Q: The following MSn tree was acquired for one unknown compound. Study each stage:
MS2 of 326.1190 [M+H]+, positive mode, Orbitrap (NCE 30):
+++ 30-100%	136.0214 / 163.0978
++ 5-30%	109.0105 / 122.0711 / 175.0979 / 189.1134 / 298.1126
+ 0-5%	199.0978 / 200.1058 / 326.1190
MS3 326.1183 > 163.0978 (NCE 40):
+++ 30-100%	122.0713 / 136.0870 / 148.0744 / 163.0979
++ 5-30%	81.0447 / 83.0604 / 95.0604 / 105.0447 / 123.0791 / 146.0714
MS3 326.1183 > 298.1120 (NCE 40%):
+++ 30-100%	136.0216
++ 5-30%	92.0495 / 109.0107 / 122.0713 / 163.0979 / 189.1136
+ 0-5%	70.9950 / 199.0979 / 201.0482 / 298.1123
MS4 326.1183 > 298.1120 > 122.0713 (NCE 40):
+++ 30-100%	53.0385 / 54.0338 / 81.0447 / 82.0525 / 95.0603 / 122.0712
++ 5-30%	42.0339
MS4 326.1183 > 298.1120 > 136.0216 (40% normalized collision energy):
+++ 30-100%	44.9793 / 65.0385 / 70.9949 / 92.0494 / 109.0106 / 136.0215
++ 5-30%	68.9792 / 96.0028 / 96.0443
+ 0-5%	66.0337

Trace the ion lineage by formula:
C15H16N7S+ -(C7H5N3S)-> C8H11N4+
C15H16N7S+ -(N2)-> C15H16N5S+
formula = C15H15N7S
smiles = c1(NCc2cn(-c3cccs3)nn2)cc(C)nc2cc(C)nn12
